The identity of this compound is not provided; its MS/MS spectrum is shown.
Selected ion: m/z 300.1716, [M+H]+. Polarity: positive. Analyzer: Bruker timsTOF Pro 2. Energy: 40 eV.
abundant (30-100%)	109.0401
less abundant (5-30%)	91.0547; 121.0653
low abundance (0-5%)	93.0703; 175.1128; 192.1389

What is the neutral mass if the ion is [M+H]+? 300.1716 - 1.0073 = 299.1643 Da.
Accurate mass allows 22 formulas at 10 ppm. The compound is C17H21N3O2 (+3.2 ppm, 9 rings plus double bonds).
Fragments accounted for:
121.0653 C8H9O+, loss of C9H13N3O
109.0401 C5H5N2O+, loss of C12H17NO
93.0703 C7H9+, loss of C10H13N3O2
91.0547 C7H7+, loss of C10H15N3O2; benzyl/tropylium
Explained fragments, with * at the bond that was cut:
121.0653 *Cc1ccccc1OC
109.0401 *C(=O)c1cc(C)[nH]n1
93.0703 *Cc1ccccc1*
91.0547 *Cc1ccccc1*
The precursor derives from 3-{2-[(2-methoxyphenyl)methyl]pyrrolidine-1-carbonyl}-5-methyl-1H-pyrazole (C17H21N3O2), SMILES COc1ccccc1CC1CCCN1C(=O)c1cc(C)[nH]n1.
